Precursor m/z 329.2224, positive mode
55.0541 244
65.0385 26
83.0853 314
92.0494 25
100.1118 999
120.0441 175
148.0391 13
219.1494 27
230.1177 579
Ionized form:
[M+H]+
Formula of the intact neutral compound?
C20H28N2O2
Annotate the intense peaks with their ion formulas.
230.1177 C14H16NO2+, 120.0441 C7H6NO+, 100.1118 C6H14N+, 83.0853 C6H11+, 55.0541 C4H7+
Unsaturation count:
8
Please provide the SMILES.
CC1CCN(C(=O)c2ccccc2NC(=O)C2CCCCC2)CC1
Name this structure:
N-{2-[(4-methyl-1-piperidinyl)carbonyl]phenyl}cyclohexanecarboxamide
Instrument:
Orbitrap ID-X, MSn scans merged into one pseudo-MS2
Which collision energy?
stepped or merged NCE 15/20/40/60
